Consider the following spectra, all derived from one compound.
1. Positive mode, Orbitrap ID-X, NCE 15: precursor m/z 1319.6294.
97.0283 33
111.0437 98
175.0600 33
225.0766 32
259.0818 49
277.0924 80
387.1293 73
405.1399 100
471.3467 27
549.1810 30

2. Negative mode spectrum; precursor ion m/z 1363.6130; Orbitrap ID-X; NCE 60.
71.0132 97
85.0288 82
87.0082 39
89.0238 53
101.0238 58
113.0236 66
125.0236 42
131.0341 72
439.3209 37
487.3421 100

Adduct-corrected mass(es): 1318.6221 from 1319.6294 as [M+H]+; 1318.6148 from 1363.6130 as [M+HCOO]-.
- Elemental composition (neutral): C63H98O29
- Which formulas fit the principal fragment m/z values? from the [M+H]+ precursor, 405.1399 C17H25O11+, 277.0924 C11H17O8+, 259.0818 C11H15O7+, 111.0437 C6H7O2+, 97.0283 C5H5O2+
- Which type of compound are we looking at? Prenol lipids
- Biosynthesis-based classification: Terpenoids / Triterpenoids
- Deduced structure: CC1OC(OC2C(OC(=O)C34C=CC5(C)C(=CCC6C7(C)CC(O)C(OC8OC(CO)C(O)C(O)C8OC8OCC(OC(=O)CC(C)(O)CC(=O)O)C(O)C8O)C(C)(C)C7CCC65C)C3CC(C)(C)CC4)OCC(O)C2OC2OCC(O)C(O)C2O)C(O)C(O)C1O
- Compound: Tubeimoside 1
- Source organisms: Bolbostemma paniculatum
